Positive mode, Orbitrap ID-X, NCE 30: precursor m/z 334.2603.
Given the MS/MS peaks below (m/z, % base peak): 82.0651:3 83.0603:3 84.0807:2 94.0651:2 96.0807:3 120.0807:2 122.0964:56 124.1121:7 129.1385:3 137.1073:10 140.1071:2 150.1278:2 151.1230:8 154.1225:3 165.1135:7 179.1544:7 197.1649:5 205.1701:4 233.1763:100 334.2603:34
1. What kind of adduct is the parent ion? [M+H]+
2. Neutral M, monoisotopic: 333.2529
3. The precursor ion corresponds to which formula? C18H32N5O+
4. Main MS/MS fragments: 233.1763 C13H21N4+; 151.1230 C9H15N2+; 137.1073 C8H13N2+; 124.1121 C8H14N+; 122.0964 C8H12N+
5. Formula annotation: C18H31N5O
6. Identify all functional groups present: secondary amine; tertiary amine; piperidine
7. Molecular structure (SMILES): c1c(CN2CCC(NC3CCOCC3)CC2)nnn1C1CCCC1
